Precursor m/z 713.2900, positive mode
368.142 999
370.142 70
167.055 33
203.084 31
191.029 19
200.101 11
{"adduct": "[2M+Na]+", "neutral_mass": "345.1511", "formula": "C18H23N3O2S", "precursor_ion": "C36H46N6NaO4S2+", "smiles": "Cc1cnc(C(C)NC(=O)NC2CCOC(c3ccccc3)C2)s1", "name": "3-[1-(5-methyl-1,3-thiazol-2-yl)ethyl]-1-(2-phenyloxan-4-yl)urea", "instrument": "Bruker timsTOF Pro 2", "collision_energy": "20/40/60 eV combined", "ccs": "260.5"}
